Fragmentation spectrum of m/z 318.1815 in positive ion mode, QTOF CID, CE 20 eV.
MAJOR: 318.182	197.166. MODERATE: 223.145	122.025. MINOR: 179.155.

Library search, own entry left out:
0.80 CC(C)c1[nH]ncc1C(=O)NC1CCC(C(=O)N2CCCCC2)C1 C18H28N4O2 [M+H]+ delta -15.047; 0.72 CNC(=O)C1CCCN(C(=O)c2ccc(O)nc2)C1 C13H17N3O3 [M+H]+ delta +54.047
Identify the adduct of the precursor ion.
[M+H]+
Chemical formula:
C17H23N3O3
Major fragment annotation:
223.145 C12H19N2O2+; 197.166 C11H21N2O+; 122.025 C6H4NO2+
Putative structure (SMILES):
O=C1CCCCN1CC1CCN(C(=O)c2ccc(O)nc2)CC1
